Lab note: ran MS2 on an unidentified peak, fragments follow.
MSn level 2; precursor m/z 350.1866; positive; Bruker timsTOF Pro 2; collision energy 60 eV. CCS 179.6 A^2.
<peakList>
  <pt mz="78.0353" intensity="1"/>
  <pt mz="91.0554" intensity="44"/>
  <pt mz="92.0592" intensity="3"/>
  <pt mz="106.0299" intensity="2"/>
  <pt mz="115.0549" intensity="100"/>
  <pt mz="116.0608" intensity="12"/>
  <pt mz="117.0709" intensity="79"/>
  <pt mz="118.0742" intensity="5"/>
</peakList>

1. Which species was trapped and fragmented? [M+H]+
2. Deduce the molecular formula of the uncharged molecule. C21H23N3O2
3. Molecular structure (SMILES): O=C(NC1CCN(C(=O)C2(c3ccccc3)CC2)CC1)c1cccnc1
